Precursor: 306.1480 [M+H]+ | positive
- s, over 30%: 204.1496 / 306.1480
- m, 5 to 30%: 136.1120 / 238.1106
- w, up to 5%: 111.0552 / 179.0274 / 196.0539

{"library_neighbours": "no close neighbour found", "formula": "C15H20ClN5", "smiles": "Clc1cnn(C2CC3CCC(C2)N3CCn2cccn2)c1", "instrument": "Orbitrap ID-X", "collision_energy": "20% (normalized)"}
